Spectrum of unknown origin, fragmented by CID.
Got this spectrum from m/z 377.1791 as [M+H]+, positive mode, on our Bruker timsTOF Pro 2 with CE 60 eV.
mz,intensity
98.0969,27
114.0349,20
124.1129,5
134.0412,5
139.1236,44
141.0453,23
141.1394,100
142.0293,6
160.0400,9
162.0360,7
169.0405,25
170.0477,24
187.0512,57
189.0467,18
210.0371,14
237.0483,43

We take [M+H]+, so the intact neutral weighs 377.1791 - 1.0073 = 376.1718 Da.
89 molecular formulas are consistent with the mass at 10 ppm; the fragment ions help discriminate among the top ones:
C12H22F2N10S +0.1 ppm, 78%
C14H20N10O3 -0.4 ppm, 93%
C20H26FN2O2P +0.6 ppm, 87%
C19H22F2N4O2 +2.0 ppm, 100%
C14H23ClF2N8 +4.2 ppm, 80%
Assigned: C19H22F2N4O2; ppm error +2.0; rings + double bonds 10.
Fragment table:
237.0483 C11H7F2N2O2+, loss of C8H16N2
187.0512 C10H7N2O2+, loss of C9H16F2N2
170.0477 C10H6N2O+, loss of C9H17F2N2O
141.1394 C8H17N2+, loss of C11H6F2N2O2
139.1236 C8H15N2+, loss of C11H8F2N2O2
124.1129 C8H14N+, loss of C11H9F2N3O2
98.0969 C6H12N+, loss of C13H11F2N3O2
Portions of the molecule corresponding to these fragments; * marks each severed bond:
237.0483 *C(=O)c1c[nH]nc1-c1cccc(OC(F)F)c1
187.0512 *Oc1cccc(-c2n[nH]cc2C(*)=O)c1
170.0477 *C(=O)c1c[nH]nc1-c1cccc(*)c1
141.1394 *N1CCN2CCCCC2C1
Assigned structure N12CCCCC1CN(C(=O)c1c[nH]nc1-c1cccc(OC(F)F)c1)CC2; molecular formula C19H22F2N4O2.
